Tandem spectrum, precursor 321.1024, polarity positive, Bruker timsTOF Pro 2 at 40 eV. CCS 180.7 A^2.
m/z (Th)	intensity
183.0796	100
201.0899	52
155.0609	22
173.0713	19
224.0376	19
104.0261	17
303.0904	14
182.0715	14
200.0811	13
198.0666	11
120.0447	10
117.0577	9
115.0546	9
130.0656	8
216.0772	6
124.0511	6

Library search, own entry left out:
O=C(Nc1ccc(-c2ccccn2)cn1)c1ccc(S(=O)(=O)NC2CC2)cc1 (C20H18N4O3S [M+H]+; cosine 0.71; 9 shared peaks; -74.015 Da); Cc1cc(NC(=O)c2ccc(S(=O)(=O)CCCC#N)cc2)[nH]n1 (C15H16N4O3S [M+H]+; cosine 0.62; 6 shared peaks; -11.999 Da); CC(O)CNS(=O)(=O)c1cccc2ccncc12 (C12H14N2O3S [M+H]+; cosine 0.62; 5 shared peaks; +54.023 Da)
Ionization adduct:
[M+H]+
Formula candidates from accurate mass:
C14H16N4O3S (+2.5 ppm), C11H14F6N2O2 (-2.6 ppm), C8H18F2N4O5S (-4.6 ppm), C9H22FN2O5PS (-6.2 ppm), C16H14F2N2O3 (-6.6 ppm); 72 CHNOPSFCl formulas within 10 ppm
Which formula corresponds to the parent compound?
C14H16N4O3S
Any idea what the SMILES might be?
Cc1c[nH]nc1NC(=O)c1cccc(S(=O)(=O)NC2CC2)c1
